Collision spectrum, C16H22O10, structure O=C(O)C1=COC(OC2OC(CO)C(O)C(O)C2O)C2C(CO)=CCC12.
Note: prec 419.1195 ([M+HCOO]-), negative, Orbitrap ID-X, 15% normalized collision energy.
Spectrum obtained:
strong (>30%): 373.1116 [C16H21O10-]
medium (5-30%): 123.0447 [C7H7O2-] 167.0708 [C9H11O3-] 211.0602 [C10H11O5-]
